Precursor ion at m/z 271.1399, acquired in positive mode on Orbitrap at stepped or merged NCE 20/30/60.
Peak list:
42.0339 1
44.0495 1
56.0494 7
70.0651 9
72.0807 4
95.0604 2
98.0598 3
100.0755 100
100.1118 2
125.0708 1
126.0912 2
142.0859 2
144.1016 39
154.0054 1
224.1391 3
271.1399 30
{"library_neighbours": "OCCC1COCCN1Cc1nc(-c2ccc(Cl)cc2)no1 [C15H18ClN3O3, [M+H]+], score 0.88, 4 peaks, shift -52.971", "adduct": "[M+H]+", "candidate_formulas": "C11H18N4O4 (-0.7 ppm), C13H25Cl2F (+3.3 ppm), C10H22O8 (+4.3 ppm); 7 CHNOPSFCl formulas within 5 ppm", "formula": "C11H18N4O4", "rdbe": "5", "groups": "alcohol; tertiary amine; nitro; morpholine; imidazole", "smiles": "Cc1ncc([N+](=O)[O-])n1CC(O)CN1CCOCC1", "name": "Morinidazole (R enantiomer)"}
